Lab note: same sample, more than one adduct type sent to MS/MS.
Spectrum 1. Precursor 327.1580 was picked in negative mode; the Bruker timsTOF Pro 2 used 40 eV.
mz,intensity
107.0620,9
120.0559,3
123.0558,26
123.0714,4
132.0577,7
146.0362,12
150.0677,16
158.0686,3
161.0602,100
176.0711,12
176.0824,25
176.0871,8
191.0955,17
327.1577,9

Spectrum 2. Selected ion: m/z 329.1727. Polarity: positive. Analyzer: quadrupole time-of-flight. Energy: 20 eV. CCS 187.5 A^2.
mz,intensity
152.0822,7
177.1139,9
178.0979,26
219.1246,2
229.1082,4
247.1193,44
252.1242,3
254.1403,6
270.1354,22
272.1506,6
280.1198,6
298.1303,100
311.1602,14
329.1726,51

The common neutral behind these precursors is 328.1653 from 327.1580 as [M-H]-, 328.1654 from 329.1727 as [M+H]+.
1. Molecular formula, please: C16H20N6O2
2. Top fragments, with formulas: from the [M-H]- precursor, 191.0955 C9H11N4O-, 176.0824 C9H10N3O-, 150.0677 C7H8N3O-, 146.0362 C7H4N3O-, 123.0558 C6H7N2O-
3. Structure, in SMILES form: Cc1cc(C(=O)NC2CC(=O)N(C)C2c2ccnn2C)nc(C)n1
